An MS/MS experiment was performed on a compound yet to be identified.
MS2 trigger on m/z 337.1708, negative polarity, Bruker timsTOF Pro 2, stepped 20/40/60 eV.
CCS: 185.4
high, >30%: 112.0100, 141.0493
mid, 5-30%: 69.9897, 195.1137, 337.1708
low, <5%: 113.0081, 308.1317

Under [M-H]-, neutral M equals 337.1708 + 1.0073 = 338.1781 Da.
35 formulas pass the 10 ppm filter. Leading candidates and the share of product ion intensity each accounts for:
C9H26N10S2 -0.8 ppm, 100%
C16H26N4O2S +1.3 ppm, 100%
C11H27ClN8S +3.8 ppm, 100%
C14H25F3N4S +8.5 ppm, 100%
No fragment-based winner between C16H26N4O2S and C9H26N10S2; C16H26N4O2S is assigned (+1.3 ppm, RDBE 6).
Annotated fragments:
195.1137 C10H15N2O2-, loss of C6H10N2S
141.0493 C6H9N2S-, loss of C10H16N2O2
112.0100 C4H4N2S-, loss of C12H21N2O2
Solution: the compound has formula C16H26N4O2S and SMILES CCNc1nc(C)c(C(=O)NCCNC(=O)CC2CCCC2)s1.
